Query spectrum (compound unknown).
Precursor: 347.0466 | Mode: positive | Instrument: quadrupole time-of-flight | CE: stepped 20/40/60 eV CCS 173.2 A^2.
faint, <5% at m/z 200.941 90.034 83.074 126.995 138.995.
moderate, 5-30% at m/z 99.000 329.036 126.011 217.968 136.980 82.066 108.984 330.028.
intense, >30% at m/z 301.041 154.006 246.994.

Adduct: [M+H]+
Neutral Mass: 346.0390
Precursor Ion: C13H16ClN2O5S+
Fragments: 329.036 C13H14ClN2O4S+; 301.041 C12H14ClN2O3S+; 246.994 C8H8ClN2O3S+; 154.006 C7H5ClNO+; 126.011 C6H5ClN+
Neutral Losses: H2O (water) to 329.036, CH2O2 (formic acid (or H2O + CO)) to 301.041
Formula: C13H15ClN2O5S
Rdbe: 7
Groups: carboxylic acid, amide, sulfonamide, benzene ring, piperidine, aryl chloride
Smiles: NC(=O)c1cc(Cl)cc(S(=O)(=O)N2CCC(C(=O)O)CC2)c1
Name: 1-(3-carbamoyl-5-chlorobenzenesulfonyl)piperidine-4-carboxylic acid
